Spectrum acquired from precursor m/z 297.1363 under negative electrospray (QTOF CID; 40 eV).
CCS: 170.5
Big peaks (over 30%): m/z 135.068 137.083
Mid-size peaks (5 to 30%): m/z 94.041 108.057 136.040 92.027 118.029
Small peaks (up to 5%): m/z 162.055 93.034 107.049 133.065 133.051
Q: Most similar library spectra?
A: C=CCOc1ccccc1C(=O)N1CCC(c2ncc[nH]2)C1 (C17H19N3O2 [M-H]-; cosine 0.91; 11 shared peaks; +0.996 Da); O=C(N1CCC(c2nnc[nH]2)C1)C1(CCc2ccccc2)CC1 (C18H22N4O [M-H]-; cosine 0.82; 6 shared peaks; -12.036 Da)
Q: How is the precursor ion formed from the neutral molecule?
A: [M-H]-
Q: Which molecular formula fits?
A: C16H18N4O2
Q: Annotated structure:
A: O=C(c1ccccc1OCC=C)N1CCC(c2nnc[nH]2)C1
